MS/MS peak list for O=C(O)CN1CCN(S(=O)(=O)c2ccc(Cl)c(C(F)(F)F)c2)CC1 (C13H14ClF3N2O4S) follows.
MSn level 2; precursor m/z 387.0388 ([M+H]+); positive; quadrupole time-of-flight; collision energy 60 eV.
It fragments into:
# BIG PEAKS [over 30%]
97.0767 [C5H9N2+] / 99.0923 [C5H11N2+] / 102.0559 [C4H8NO2+] / 178.9878 [C7H3ClF3+]
# MID-SIZE PEAKS [5 to 30%]
70.0656 [C4H8N+] / 74.0606 [C3H8NO+] / 82.0532 [C4H6N2+] / 83.0609 [C4H7N2+] / 84.0686 [C4H8N2+] / 98.0850 [C5H10N2+] / 341.0342 [C12H13ClF3N2O2S+]
# SMALL PEAKS [up to 5%]
68.0495 [C4H6N+]
Ion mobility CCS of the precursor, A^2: 186.0
